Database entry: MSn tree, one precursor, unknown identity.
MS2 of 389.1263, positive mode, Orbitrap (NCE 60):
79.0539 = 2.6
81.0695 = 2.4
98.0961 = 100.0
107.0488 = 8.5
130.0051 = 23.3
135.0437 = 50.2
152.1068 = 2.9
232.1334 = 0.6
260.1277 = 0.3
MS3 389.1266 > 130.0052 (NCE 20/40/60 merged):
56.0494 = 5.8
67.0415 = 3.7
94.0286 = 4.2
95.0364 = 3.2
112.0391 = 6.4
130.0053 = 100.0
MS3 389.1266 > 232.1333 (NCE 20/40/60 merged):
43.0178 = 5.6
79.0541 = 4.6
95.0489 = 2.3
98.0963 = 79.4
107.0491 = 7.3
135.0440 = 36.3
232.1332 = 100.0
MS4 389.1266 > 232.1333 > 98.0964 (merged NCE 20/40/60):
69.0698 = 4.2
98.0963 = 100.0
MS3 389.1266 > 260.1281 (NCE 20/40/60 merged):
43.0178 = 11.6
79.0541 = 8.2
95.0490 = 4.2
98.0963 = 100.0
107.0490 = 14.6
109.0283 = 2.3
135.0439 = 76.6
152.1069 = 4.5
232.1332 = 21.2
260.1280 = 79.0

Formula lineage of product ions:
C20H22ClN2O4+ -(C15H17NO3)-> C5H5ClNO+
C20H22ClN2O4+ -(C6H4ClNO2)-> C14H18NO2+ -(C8H6O2)-> C6H12N+
C20H22ClN2O4+ -(C5H4ClNO)-> C15H18NO3+
1. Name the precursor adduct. [M+H]+
2. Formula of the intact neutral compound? C20H21ClN2O4
3. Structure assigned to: 3-chloro-4-{[1-(2,3-dihydro-1,4-benzodioxine-2-carbonyl)piperidin-4-yl]methoxy}pyridine
4. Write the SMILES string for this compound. O=C(C1COc2ccccc2O1)N1CCC(COc2ccncc2Cl)CC1
